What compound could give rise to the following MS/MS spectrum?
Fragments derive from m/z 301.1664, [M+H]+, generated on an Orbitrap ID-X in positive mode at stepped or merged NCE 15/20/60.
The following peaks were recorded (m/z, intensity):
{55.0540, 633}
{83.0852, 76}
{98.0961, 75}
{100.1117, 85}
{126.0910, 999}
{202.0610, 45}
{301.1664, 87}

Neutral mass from [M+H]+: 301.1664 - 1.0073 = 300.1591 Da.
Only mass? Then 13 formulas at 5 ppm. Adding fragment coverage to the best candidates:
C16H20N4O2 +1.7 ppm, 100%
C13H21FN4O3 -2.1 ppm, 98%
C14H25N2O3P -3.9 ppm, 98%
Fragment-based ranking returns C16H20N4O2; error = +1.7 ppm, RDBE = 9.
Interpreting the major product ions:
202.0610 C10H8N3O2+, loss of C6H13N
126.0910 C7H12NO+, loss of C9H9N3O
100.1117 C6H14N+, loss of C10H7N3O2
98.0961 C6H12N+, loss of C10H9N3O2
83.0852 C6H11+, loss of C10H10N4O2
55.0540 C4H7+, loss of C12H14N4O2
Bond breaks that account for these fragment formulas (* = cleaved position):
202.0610 *C(=O)Nc1ccccc1-c1noc(C)n1
126.0910 *C(=O)N1CCCCCC1
100.1117 *N1CCCCCC1
98.0961 *N1CCCCCC1
The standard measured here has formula C16H20N4O2 and structure Cc1nc(-c2ccccc2NC(=O)N2CCCCCC2)no1.
